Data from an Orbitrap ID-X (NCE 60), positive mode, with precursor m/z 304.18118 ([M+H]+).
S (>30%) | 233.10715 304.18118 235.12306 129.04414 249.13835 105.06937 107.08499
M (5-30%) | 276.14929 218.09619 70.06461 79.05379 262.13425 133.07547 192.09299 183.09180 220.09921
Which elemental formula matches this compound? C20H21N3
Identify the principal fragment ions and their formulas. 276.14929 C18H18N3+; 235.12306 C16H15N2+; 233.10715 C16H13N2+; 218.09619 C16H12N+; 129.04414 C8H5N2+; 107.08499 C8H11+; 105.06937 C8H9+; 70.06461 C4H8N+
Telltale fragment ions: 70.06461 = pyrrolinium (proline/pyrrolidine immonium)
Which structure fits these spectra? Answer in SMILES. Cc1ccc(-c2nnc(N3CCCC3)c3ccccc23)cc1C
